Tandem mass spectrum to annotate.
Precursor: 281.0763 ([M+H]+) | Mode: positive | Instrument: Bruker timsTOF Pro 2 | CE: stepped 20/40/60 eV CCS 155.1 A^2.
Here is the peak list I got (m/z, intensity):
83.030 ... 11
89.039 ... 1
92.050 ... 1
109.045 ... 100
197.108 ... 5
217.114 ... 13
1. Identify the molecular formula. C13H13FN2O2S
2. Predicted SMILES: n1ccc(C)cc1NS(=O)(=O)Cc1ccc(F)cc1
